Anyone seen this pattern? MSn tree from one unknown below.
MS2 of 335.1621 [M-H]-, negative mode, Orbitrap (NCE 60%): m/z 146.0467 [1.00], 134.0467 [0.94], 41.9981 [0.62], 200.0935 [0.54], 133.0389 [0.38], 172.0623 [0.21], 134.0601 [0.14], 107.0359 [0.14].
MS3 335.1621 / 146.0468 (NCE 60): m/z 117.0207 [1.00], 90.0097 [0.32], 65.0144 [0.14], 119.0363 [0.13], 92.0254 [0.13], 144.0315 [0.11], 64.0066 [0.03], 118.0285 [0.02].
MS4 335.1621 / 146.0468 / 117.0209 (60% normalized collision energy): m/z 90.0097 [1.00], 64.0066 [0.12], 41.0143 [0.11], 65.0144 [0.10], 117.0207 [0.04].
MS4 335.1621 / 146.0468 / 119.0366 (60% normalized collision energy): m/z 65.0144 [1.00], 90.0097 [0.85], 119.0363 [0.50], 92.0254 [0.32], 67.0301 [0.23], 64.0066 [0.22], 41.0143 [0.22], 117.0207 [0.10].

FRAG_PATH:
C18H19N6O-, minus C12H15NO gives C6H4N5-, minus CH3N gives C5HN4-
C18H19N6O-, minus C12H15NO gives C6H4N5-, minus CHN gives C5H3N4-
Question: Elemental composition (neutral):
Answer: C18H20N6O
Question: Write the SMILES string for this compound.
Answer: Cc1ccccc1C(=O)NC1CCN(c2ncnc3nc[nH]c23)CC1
